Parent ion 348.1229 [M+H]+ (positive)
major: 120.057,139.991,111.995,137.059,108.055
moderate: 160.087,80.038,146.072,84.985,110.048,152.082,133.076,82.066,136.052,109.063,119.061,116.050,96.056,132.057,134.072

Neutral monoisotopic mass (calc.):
347.1149
Formula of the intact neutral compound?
C16H18ClN5O2
Which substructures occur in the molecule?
amide, methoxy, pyridine, pyrrolidine, pyrimidine, aryl chloride
Structure, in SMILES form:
COC1CC(CNC(=O)c2ccncc2Cl)N(c2ccncn2)C1
Instrument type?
Bruker timsTOF Pro 2
CE:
60 eV
CCS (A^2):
182.0
